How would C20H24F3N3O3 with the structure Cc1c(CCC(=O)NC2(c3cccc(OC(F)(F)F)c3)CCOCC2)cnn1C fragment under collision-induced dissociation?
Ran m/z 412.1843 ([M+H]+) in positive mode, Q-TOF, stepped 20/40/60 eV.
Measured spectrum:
dominant:
109.0768; 168.1141; 175.0375 [C8H6F3O+]; 215.0688 [C11H10F3O+]; 412.1856 [C20H25F3N3O3+]
intermediate:
187.0375 [C9H6F3O+]; 201.0531 [C10H8F3O+]; 245.0793 [C12H12F3O2+]
CCS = 187.2
